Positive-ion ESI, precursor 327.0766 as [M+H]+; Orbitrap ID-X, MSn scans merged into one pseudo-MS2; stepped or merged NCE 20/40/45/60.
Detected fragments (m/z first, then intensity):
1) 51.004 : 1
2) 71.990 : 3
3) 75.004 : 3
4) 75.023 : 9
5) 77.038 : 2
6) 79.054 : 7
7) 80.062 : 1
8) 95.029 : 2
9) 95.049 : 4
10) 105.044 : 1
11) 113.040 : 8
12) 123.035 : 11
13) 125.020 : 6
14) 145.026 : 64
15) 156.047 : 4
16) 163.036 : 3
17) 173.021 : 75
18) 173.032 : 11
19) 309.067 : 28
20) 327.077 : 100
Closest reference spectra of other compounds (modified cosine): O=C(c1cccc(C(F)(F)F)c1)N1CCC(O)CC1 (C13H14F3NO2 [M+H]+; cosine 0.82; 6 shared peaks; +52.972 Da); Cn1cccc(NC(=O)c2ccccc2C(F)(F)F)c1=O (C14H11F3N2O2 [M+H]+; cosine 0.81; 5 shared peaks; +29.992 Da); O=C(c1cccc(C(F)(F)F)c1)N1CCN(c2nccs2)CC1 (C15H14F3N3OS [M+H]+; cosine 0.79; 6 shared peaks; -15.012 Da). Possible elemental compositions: C9H15FN4O6S (-1.0 ppm), C15H13F3N2OS (-2.3 ppm), C17H11FN2O4 (-2.9 ppm), C10H16F2N4O2S2 (+3.2 ppm); 46 CHNOPSFCl formulas within 5 ppm. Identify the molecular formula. C15H13F3N2OS. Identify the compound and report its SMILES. O=C(Nc1nc2c(s1)CCCC2)c1cccc(C(F)(F)F)c1.
